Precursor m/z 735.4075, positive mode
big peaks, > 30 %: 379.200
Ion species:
[2M+Na]+
State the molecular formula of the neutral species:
C21H28N2O3
Instrument:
Bruker timsTOF Pro 2
CE:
40 eV
CCS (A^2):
262.1
